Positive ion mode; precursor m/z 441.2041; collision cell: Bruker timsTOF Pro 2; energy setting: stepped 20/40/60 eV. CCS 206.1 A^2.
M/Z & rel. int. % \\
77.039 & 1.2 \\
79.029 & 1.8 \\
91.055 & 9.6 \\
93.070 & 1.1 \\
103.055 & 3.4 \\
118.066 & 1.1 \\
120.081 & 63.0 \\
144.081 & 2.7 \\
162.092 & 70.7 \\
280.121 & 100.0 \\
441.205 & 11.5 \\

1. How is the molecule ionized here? [M+H]+
2. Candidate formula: C25H24N6O2
3. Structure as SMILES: c1cc(NC(C)=O)cc(C(C)N(Cc2ccccc2)C(=O)c2ccc(-n3ccnc3)nn2)c1
